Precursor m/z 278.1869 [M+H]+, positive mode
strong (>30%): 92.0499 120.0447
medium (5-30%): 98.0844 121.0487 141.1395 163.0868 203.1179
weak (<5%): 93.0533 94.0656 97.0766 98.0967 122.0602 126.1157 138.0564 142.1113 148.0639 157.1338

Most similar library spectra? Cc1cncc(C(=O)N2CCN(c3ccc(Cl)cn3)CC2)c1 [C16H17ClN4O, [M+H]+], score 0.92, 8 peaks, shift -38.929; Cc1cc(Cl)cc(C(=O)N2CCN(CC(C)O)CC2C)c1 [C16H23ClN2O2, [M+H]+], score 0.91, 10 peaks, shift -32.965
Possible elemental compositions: C12H24FN3O3 (-2.0 ppm), C15H23N3O2 (+2.2 ppm), C14H28ClNO2 (-4.4 ppm), C8H20FN9O (+7.7 ppm); 7 CHNOPSFCl formulas within 10 ppm
What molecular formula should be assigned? C15H23N3O2
Peak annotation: 163.0868 C9H11N2O+, 120.0447 C7H6NO+, 92.0499 C6H6N+
What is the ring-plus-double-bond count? 6
Molecular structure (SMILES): Cc1cncc(C(=O)N2CCN(CC(C)O)CC2C)c1
Instrument: Bruker timsTOF Pro 2
Which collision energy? 40 eV
Collision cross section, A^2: 170.3
